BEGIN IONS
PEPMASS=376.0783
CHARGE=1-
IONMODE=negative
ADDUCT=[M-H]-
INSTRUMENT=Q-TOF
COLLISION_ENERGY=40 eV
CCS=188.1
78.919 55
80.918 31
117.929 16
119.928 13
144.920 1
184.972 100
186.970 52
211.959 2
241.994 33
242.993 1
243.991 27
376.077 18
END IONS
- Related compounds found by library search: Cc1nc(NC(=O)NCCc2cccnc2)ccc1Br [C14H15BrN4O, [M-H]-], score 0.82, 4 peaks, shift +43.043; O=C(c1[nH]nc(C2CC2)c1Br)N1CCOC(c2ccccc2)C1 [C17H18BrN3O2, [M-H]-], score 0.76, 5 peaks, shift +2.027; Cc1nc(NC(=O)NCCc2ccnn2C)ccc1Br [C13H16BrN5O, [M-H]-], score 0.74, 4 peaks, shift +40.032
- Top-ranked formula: C16H20BrN5O
- Assign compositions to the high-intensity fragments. 241.994 C8H9BrN3O-; 184.972 C6H6BrN2-; 78.919 Br-
- Hydrogen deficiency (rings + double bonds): 9
- Connectivity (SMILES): CN(C(=O)c1[nH]nc(C2CC2)c1Br)C1CCCc2c1cnn2C
